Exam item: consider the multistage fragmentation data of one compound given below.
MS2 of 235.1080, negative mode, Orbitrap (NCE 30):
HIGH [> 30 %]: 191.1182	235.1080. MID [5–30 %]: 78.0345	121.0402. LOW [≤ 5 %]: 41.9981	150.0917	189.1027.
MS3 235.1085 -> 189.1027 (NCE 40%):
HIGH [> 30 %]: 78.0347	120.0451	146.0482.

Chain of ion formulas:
C12H15N2O3- -(CH2O2)-> C11H13N2O-
{"adduct": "[M-H]-", "formula": "C12H16N2O3", "smiles": "CC(C)C(C)(NC(=O)c1cccnc1)C(=O)O"}
